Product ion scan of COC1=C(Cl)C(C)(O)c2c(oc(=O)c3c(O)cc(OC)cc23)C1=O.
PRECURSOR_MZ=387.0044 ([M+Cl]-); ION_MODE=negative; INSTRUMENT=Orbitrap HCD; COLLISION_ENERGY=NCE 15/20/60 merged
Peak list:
44.998 12
59.014 71
71.014 25
89.024 49
101.024 14
113.024 13 C5H5O3-
119.035 20
143.035 11
161.046 18
179.056 100
320.979 10
351.025 26
